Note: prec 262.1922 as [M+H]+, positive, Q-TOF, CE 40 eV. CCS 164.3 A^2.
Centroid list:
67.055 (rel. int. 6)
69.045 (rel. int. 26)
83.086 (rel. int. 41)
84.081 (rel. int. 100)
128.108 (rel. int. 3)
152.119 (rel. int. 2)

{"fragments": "84.081 C5H10N+; 83.086 C6H11+; 69.045 C3H5N2+; 67.055 C5H7+", "formula": "C15H23N3O", "groups": "amide, imidazole", "smiles": "O=C(NC1CCCC1n1ccnc1)C1CCCCC1"}
